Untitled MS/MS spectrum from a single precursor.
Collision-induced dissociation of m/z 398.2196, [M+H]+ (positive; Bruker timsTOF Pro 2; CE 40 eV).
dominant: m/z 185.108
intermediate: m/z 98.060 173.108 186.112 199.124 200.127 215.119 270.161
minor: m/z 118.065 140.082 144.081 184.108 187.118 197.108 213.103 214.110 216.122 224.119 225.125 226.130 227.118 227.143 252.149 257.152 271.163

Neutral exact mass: 397.2114
Which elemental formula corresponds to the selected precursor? C21H28N5O3+
Assign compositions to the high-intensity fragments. 270.161 C16H20N3O+; 215.119 C13H15N2O+; 199.124 C13H15N2+; 185.108 C12H13N2+; 184.108 C8H14N3O2+; 173.108 C11H13N2+; 140.082 C6H10N3O+; 98.060 C5H8NO+
m/z 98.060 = C5H8NO+
Which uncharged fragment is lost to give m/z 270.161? C5H8N2O2
Based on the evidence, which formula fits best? C21H27N5O3
Double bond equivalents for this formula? 11
Detected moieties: methoxy, tertiary amine, benzene ring, morpholine, pyrazole
What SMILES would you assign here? c1(C)nn(-c2ccccc2)c(C)c1C1COCCN1Cc1noc(CCOC)n1
Compound: 3-(3,5-dimethyl-1-phenyl-1H-pyrazol-4-yl)-4-{[5-(2-methoxyethyl)-1,2,4-oxadiazol-3-yl]methyl}morpholine
